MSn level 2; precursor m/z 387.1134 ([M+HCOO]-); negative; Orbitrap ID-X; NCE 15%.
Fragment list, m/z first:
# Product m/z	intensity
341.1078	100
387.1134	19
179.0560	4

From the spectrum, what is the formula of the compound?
C12H22O11
Identify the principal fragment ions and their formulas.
341.1078 C12H21O11-; 179.0560 C6H11O6-
Which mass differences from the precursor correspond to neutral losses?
CH2O2 (formic acid from the adduct) to 341.1078
Biosynthetic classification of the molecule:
Carbohydrates; Saccharides; Disaccharides
Best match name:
trehalose
Elucidated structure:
OCC1OC(OC2OC(CO)C(O)C(O)C2O)C(O)C(O)C1O
From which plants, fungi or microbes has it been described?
Caenorhabditis elegans, Streptomyces coelicolor, Streptomyces albidoflavus, Phellinus igniarius and others
